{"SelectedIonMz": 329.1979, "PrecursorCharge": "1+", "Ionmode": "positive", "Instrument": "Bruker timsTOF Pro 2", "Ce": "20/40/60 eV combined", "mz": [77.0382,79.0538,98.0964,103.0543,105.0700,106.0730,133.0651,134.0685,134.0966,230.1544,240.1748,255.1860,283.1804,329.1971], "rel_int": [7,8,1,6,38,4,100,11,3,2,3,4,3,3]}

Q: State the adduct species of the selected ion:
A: [M+H]+
Q: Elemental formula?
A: C18H24N4O2
Q: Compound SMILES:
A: Cc1ccc(C(=O)NC2CCCCC2n2cc(CO)nn2)c(C)c1
